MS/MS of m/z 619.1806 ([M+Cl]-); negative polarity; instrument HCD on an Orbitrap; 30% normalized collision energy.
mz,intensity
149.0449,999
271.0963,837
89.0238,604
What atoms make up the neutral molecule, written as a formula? C27H36O14. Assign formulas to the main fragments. 149.0449 C5H9O5-; 89.0238 C3H5O3-. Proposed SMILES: COc1c2c(cc3oc(C)cc(=O)c13)OC(C(C)(C)OC1OC(COC3OCC(O)(CO)C3O)C(O)C(O)C1O)C2.
